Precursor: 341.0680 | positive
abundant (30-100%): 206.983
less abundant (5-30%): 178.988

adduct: [M+H]+
candidate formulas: C13H13ClF4N2O2 (+1.6 ppm), C13H10F2N4O5 (-3.5 ppm), C11H17F5O2S2 (+5.0 ppm), C10H19F3O5S2 (-5.5 ppm), C10H18Cl2N6OS (-9.6 ppm); 111 CHNOPSFCl formulas within 10 ppm
formula: C13H13ClF4N2O2
precursor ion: C13H14ClF4N2O2+
smiles: CC(NC(=O)c1cc(Cl)cc(C(F)(F)F)c1)C(=O)NCCF
instrument: Bruker timsTOF Pro 2
collision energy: 40 eV
ccs: 176.9
